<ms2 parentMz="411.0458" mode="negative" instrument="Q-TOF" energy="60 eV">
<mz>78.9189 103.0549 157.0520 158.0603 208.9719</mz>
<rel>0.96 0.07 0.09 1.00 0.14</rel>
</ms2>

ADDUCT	[M-H]-
FORMULA	C19H17BrN4O2
DIAGNOSTIC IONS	78.9189 = bromide
RDBE	13
GROUPS	amide; lactam; benzene ring; pyridine; imidazole; aryl bromide
SMILES	Cc1nc2ccc(Br)cn2c1C(=O)NC(C)c1ccc2c(c1)CC(=O)N2
NAME	6-bromo-2-methyl-N-[1-(2-oxo-2,3-dihydro-1H-indol-5-yl)ethyl]imidazo[1,2-a]pyridine-3-carboxamide
